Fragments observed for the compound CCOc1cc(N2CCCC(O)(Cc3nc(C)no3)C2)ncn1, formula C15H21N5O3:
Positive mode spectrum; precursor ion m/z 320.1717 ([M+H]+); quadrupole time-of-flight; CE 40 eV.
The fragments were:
mz[96.0811] = 112 [C6H10N+]
mz[124.0510] = 92 [C5H6N3O+]
mz[149.0717] = 35 [C8H9N2O+]
mz[164.0831] = 35 [C8H10N3O+]
mz[177.0711] = 54
mz[188.0828] = 52 [C10H10N3O+]
mz[190.0981] = 743 [C10H12N3O+]
mz[194.0931] = 999 [C9H12N3O2+]
mz[205.1088] = 169
mz[218.1296] = 90 [C12H16N3O+]
mz[222.1246] = 232 [C11H16N3O2+]
mz[274.1298] = 37 [C13H16N5O2+]
Ion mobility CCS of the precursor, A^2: 173.2
